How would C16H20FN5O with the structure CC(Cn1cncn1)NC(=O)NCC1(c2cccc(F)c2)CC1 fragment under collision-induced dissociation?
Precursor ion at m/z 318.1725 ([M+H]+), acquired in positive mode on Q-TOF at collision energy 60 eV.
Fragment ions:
mz,intensity,formula
149.0769,66,C10H10F+
147.0610,56,C10H8F+
146.0538,29,C10H7F+
134.0535,169,C9H7F+
133.0454,86,C9H6F+
129.0698,69,C10H9+
128.0628,71,
127.0549,49,
121.0458,245,C8H6F+
109.0455,999,C7H6F+
101.0717,206,C4H9N2O+
101.0393,182,
83.0303,58,
